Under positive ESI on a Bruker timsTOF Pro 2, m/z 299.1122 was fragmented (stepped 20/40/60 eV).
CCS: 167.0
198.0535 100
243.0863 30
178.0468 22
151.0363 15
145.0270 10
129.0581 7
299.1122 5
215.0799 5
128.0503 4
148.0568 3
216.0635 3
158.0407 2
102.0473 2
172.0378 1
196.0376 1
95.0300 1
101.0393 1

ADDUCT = [M+H]+
CANDIDATE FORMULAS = C8H19FN6OS2 (+1.2 ppm), C13H13F3N4O (+2.6 ppm), C9H20FN4O2PS (+6.9 ppm); 38 CHNOPSFCl formulas within 10 ppm
FORMULA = C13H13F3N4O
FRAGMENTS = 243.0863 C10H10F3N4+, 145.0270 C7H4F3+
GROUPS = amide; benzene ring; trifluoromethyl
SMILES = CCC(=O)NCc1cn(-c2cccc(C(F)(F)F)c2)nn1
NAME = N-({1-[3-(trifluoromethyl)phenyl]-1H-1,2,3-triazol-4-yl}methyl)propanamide
